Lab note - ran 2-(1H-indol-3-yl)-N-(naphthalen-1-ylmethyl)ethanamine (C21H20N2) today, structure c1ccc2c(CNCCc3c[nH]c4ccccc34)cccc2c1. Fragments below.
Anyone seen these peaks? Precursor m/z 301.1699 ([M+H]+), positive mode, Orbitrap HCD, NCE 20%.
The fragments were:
30-100%: 141.069; 284.143. 5-30%: 144.080; 170.096; 301.170. 0-5%: 130.065; 167.085.
